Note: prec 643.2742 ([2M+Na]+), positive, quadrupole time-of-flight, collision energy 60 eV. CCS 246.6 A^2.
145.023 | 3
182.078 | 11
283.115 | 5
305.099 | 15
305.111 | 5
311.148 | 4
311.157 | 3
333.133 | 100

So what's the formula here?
C17H18N4O2
